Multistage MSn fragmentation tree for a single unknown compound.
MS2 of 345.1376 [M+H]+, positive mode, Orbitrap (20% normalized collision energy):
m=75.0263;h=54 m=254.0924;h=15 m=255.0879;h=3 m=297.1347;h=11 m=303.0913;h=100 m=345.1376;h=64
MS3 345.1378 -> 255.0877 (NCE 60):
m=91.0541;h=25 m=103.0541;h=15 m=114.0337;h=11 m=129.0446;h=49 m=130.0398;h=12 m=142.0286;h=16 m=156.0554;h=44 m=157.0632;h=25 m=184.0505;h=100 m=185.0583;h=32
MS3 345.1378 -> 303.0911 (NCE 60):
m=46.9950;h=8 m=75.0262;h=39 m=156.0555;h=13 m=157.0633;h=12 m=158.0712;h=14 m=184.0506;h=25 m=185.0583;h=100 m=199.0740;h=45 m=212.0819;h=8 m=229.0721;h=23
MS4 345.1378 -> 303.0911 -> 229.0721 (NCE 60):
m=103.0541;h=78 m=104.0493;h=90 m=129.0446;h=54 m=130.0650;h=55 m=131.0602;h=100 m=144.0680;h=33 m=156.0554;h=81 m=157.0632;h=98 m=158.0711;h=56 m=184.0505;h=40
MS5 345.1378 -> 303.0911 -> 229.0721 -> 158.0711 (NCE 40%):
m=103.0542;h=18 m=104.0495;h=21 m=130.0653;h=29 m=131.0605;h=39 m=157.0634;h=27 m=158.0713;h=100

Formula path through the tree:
C17H21N4O2S+ -(C4H10S)-> C13H11N4O2+
C17H21N4O2S+ -(C3H6)-> C14H15N4O2S+ -(C3H6S)-> C11H9N4O2+ -(C2HNO2)-> C9H8N3+
FORMULA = C17H20N4O2S
SMILES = CSCCNC(=O)c1cc(-c2ccco2)nc2c1cnn2C(C)C
